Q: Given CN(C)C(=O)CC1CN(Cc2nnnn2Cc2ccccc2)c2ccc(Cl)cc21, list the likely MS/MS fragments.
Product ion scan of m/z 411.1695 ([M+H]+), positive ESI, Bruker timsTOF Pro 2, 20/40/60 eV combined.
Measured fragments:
Major (over 30%) at m/z 251.096 [C13H16ClN2O+] / 166.042 [C9H9ClN+].
Moderate (5 to 30%) at m/z 178.042 [C10H9ClN+] / 164.027 [C9H7ClN+] / 208.053 [C11H11ClNO+] / 411.170 [C21H24ClN6O+] / 143.073 [C10H9N+].
Minor (up to 5%) at m/z 206.037 [C11H9ClNO+] / 131.073 [C9H9N+] / 91.055 [C7H7+] / 72.045 [C3H6NO+].
Ion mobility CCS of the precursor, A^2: 193.8
